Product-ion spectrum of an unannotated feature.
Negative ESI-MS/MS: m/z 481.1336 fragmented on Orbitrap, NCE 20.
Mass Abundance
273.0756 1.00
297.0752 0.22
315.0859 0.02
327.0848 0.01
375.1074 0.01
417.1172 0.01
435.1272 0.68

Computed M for [M+HCOO]-: 481.1336 - 44.9982 = 436.1354
Formula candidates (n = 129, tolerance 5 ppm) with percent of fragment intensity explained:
C22H25FO6S -0.4 ppm, 100%
C18H16N10O4 -0.5 ppm, 100%
C21H24O10 -3.6 ppm, 100%
Candidate C21H24O10 preferred (-3.6 ppm, RDBE 10); candidates such as C18H16N10O4 achieve the same coverage only with more heteroatom kinds.
Which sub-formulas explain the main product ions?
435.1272 C21H23O10-, loss of formic acid from the adduct (CH2O2)
297.0752 C17H13O5-, loss of C5H12O7
273.0756 C15H13O5-, loss of C7H12O7
Fragment-to-structure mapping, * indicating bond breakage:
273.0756 *Oc1cc(O)c(C(=O)CCc2ccc(O)cc2)c(O)c1
Compound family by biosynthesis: Shikimates and Phenylpropanoids; Flavonoids
Spectrum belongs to Trilobatin (C21H24O10); structure given as O=C(CCc1ccc(O)cc1)c1c(O)cc(OC2OC(CO)C(O)C(O)C2O)cc1O.
